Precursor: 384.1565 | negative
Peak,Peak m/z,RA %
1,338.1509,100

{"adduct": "[M+HCOO]-", "candidate_formulas": "C19H21N3O3 (0.0 ppm), C11H23ClFN7O2 (-0.8 ppm), C14H30ClN3S2 (+3.9 ppm); 22 CHNOPSFCl formulas within 5 ppm", "formula": "C19H21N3O3", "fragments": "338.1509 C19H20N3O3-", "smiles": "CC(=O)Nc1cccc(NC(=O)c2ccnc(OC3CCCC3)c2)c1", "instrument": "Orbitrap ID-X", "collision_energy": "NCE 15"}
